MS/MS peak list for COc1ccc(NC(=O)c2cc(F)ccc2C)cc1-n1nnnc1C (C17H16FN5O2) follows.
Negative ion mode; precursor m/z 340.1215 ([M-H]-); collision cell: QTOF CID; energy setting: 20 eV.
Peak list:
DOMINANT, above 30% of base peak: 297.0920 340.1215 [C17H15FN5O2-]
INTERMEDIATE, 5-30%: 119.0258 160.0514 [C8H6N3O-] 243.0932 253.0776 271.0886 281.0961 282.0687 325.0974 [C16H12FN5O2-]
MINOR, below 5%: 161.0352 202.0616 254.0854 256.0654 283.0860 312.1148
Collision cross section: 182.7
